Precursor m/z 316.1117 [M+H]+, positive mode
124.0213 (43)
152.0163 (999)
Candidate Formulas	C16H17N3O2S (+0.9 ppm), C11H18ClN7S (+3.6 ppm), C13H15F6NO (-4.3 ppm), C15H22ClNO2S (-4.9 ppm); 24 CHNOPSFCl formulas within 5 ppm
Formula	C16H17N3O2S
Precursor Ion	C16H18N3O2S+
Smiles	CNC(=O)Cc1ccc(NC(=O)c2cccnc2SC)cc1
Instrument	Orbitrap ID-X
Collision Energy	NCE 30
